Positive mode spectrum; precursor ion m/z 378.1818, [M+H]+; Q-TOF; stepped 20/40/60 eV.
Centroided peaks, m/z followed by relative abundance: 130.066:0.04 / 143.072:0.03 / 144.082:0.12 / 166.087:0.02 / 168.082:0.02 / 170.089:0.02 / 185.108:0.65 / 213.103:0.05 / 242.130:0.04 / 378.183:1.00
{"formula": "C22H23N3O3", "precursor_ion": "C22H24N3O3+", "groups": "amide; methoxy; benzene ring; pyrazole", "smiles": "COc1ccc2c(c1)N(C(=O)Cc1c(C)nn(-c3ccccc3)c1C)CCO2"}
